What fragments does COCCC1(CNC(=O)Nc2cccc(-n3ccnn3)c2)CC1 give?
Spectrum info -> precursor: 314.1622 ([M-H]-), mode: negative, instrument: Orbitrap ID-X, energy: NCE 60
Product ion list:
big peaks (30-100%): 130.054 [C8H6N2-]; 159.068 [C8H7N4-]
mid-size peaks (5-30%): 90.035 [C6H4N-]; 91.043 [C6H5N-]; 104.038 [C6H4N2-]; 131.062 [C8H7N2-]
